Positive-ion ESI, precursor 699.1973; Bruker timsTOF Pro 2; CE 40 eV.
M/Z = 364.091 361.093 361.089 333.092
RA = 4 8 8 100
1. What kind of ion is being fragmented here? [2M+Na]+
2. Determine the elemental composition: C14H18N4O4S
